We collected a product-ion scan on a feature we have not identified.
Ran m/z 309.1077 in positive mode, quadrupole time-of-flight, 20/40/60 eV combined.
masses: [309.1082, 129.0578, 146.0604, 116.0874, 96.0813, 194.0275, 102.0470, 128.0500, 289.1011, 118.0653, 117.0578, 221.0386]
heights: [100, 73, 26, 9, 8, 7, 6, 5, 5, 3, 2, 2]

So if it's [M+H]+, the molecule itself is 309.1077 - 1.0073 = 308.1004 Da.
Accurate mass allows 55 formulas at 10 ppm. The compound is C15H17FN2O2S (+3.1 ppm, 8 rings plus double bonds).
Fragment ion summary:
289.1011 C15H17N2O2S+, loss of hydrogen fluoride (FH)
194.0275 C9H8NO2S+, loss of C6H10FN
129.0578 C9H7N+, loss of C6H11FNO2S
128.0500 C9H6N+, loss of C6H12FNO2S
116.0874 C6H11FN+, loss of C9H7NO2S
96.0813 C6H10N+, loss of C9H8FNO2S
Bond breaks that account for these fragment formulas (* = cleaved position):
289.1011 *C1(C)CCCN(S(=O)(=O)c2ccc3ncccc3c2)C1
194.0275 *S(=O)(=O)c1ccc2ncccc2c1
129.0578 *c1ccc2ncccc2c1
128.0500 *c1ccc2ncccc2c1
Candidate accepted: CC1(F)CCCN(S(=O)(=O)c2ccc3ncccc3c2)C1, C15H17FN2O2S.
